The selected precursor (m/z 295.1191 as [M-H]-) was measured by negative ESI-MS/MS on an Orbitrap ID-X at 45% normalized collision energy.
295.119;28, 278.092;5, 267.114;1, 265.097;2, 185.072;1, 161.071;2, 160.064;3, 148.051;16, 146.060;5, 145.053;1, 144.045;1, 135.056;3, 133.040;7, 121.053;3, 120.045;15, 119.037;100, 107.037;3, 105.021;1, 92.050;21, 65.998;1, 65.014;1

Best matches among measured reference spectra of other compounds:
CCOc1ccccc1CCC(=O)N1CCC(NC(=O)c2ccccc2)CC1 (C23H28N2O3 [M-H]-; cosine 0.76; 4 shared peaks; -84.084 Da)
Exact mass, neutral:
296.1273
Neutral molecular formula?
C16H16N4O2
Interpreted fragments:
148.051 C7H6N3O-, 120.045 C7H6NO-, 92.050 C6H6N-
Interpret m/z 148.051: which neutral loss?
C9H9NO
List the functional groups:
lactam, phenol, aniline nitrogen, benzene ring
Any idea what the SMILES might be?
Cc1cc(N=Nc2ccc3c(c2)CCC(=O)N3)c(N)cc1O
